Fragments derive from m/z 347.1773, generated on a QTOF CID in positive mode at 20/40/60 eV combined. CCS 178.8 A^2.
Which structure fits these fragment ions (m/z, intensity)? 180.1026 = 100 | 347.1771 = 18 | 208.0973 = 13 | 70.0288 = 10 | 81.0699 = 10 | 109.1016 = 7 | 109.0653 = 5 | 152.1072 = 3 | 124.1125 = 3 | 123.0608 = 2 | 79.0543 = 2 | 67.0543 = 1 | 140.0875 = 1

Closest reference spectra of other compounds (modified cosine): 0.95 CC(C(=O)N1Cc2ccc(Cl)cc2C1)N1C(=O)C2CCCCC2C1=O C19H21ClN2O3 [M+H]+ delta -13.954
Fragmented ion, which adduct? [M+H]+
Possible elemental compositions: C19H23FN2O3 (+2.2 ppm), C14H23F5N2O2 (+5.9 ppm), C15H29ClF2O4 (-6.4 ppm); 57 CHNOPSFCl formulas within 10 ppm
What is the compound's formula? C19H23FN2O3
RDBE: 9
Which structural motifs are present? amide, imide, benzene ring, aryl fluoride
Structural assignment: C(CNC(=O)C(C)N1C(=O)C2CCCCC2C1=O)c1cccc(F)c1
Annotated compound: (2S)-2-(1,3-dioxo-octahydro-1H-isoindol-2-yl)-N-[2-(3-fluorophenyl)ethyl]propanamide
